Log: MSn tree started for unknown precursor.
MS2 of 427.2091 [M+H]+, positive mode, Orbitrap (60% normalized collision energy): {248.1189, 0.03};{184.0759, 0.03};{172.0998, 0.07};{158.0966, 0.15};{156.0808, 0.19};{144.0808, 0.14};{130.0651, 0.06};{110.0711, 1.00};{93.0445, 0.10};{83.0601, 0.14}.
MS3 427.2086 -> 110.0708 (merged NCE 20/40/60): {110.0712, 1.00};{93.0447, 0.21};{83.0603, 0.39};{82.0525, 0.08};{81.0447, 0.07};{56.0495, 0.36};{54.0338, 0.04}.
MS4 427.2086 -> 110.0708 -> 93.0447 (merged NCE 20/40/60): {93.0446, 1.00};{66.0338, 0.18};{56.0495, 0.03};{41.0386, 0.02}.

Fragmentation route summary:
C21H27N6O4+ -(C16H19N3O4)-> C5H8N3+ -(H3N)-> C5H5N2+
Top-ranked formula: C21H26N6O4
Give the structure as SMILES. Cc1[nH]c2ccccc2c1CC(NC(=O)C(N)Cc1cnc[nH]1)C(=O)NC(C)C(=O)O
State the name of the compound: His-[D-2-ME-Trp]-Ala
